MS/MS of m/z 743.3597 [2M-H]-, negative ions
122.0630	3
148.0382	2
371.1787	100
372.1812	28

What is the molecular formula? C24H24N2O2. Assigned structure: O=C(CCc1ccc(=O)[nH]c1)NC(c1ccccc1)C1CC1c1ccccc1. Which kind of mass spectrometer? Bruker timsTOF Pro 2. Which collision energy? 20/40/60 eV combined. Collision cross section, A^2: 269.9.
